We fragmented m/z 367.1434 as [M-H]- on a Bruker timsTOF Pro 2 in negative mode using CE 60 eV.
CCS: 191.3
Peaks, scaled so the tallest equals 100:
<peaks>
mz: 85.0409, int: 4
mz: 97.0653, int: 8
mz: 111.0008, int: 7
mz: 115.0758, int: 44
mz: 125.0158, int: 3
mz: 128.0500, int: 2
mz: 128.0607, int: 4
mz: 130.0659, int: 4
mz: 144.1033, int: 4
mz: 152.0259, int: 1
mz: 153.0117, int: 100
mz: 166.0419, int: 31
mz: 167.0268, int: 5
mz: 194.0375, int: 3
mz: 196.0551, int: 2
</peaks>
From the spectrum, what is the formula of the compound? C18H25ClN2O4. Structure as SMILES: CC(C)CC(CNC(=O)N1CCOC(c2cccc(Cl)c2)C1)C(=O)O.
